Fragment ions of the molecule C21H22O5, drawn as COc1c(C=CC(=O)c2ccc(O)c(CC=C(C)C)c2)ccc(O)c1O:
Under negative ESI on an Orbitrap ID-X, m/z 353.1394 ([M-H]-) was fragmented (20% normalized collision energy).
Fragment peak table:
**dominant (> 30 %)** 353.1377 [C21H21O5-]
**intermediate (5–30 %)** 150.0317 [C8H6O3-]	338.1145 [C20H18O5-]
**minor (≤ 5 %)** 191.0341 [C10H7O4-]	321.1131 [C20H17O4-]
